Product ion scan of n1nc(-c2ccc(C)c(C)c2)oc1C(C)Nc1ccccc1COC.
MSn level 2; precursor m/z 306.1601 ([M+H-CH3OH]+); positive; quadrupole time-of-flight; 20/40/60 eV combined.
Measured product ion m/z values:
- 65.039   4
- 91.055   70 (C7H7+)
- 105.071   2 (C8H9+)
- 117.058   19 (C8H7N+)
- 132.082   100 (C9H10N+)
- 306.160   15 (C19H20N3O+)
Ion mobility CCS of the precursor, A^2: 175.7
